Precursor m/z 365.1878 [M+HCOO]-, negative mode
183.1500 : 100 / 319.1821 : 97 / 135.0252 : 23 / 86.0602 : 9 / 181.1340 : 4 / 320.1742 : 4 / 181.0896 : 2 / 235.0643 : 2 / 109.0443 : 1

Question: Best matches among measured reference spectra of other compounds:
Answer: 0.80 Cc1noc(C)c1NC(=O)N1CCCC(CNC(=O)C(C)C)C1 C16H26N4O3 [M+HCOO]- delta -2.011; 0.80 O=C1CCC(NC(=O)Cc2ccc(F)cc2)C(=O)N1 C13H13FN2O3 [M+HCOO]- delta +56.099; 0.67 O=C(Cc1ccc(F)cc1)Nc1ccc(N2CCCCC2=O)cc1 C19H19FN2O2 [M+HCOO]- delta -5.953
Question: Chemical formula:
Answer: C18H25FN2O2
Question: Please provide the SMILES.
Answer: CC(C)C(=O)NCC1CCCN(C(=O)Cc2cccc(F)c2)C1
Question: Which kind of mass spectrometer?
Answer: Bruker timsTOF Pro 2
Question: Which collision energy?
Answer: stepped 20/40/60 eV
Question: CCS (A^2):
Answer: 186.6
